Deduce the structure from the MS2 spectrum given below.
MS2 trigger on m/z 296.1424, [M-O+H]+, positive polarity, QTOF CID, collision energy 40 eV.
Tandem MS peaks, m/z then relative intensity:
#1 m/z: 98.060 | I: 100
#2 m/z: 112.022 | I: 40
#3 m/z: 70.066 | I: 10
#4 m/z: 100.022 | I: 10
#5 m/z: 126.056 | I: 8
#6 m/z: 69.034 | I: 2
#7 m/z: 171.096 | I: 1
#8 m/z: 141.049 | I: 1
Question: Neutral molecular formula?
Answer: C16H22ClNO3
Question: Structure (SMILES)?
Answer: O=C(O)CC(O)CN1CCCCCC1c1ccc(Cl)cc1
